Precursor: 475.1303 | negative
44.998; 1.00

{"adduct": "[M+HCOO]-", "formula": "C20H20ClFN6O2", "smiles": "Clc1ccc(OC)c(C(=O)N2CCN(Cc3nnnn3-c3cccc(F)c3)CC2)c1", "instrument": "Orbitrap ID-X", "collision_energy": "NCE 20%"}
